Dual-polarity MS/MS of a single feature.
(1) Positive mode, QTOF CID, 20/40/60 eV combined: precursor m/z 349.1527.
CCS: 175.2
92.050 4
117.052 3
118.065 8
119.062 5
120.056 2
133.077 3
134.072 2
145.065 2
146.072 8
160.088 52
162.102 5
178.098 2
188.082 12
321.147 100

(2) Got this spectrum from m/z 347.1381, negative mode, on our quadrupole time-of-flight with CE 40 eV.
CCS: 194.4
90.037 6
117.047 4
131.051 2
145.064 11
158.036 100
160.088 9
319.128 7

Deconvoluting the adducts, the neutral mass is 348.1454 from 349.1527 as [M+H]+; 348.1454 from 347.1381 as [M-H]-.
- Identify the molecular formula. C17H16N8O
- Assign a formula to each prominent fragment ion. from the [M+H]+ precursor, 188.082 C10H10N3O+, 162.102 C9H12N3+, 160.088 C9H10N3+, 146.072 C8H8N3+, 92.050 C6H6N+
- Candidate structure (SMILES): Cc1cc(C(=O)Nc2cccc(-n3cnnn3)c2)c2c(C)nn(C)c2n1
- Can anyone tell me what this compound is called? 1,3,6-trimethyl-N-[3-(1H-1,2,3,4-tetrazol-1-yl)phenyl]-1H-pyrazolo[3,4-b]pyridine-4-carboxamide
